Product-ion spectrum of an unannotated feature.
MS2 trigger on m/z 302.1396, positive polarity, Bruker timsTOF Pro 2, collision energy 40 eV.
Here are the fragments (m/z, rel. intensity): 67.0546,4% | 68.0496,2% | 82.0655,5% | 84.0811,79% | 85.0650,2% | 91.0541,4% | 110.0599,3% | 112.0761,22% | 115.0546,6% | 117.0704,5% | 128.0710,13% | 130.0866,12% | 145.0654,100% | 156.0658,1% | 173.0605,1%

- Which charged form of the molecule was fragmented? [M+H]+
- Chemical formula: C17H19NO4
- Write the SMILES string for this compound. C(=O)(Cc1coc2cc(C)ccc12)N1CCC(C)(C(=O)O)C1
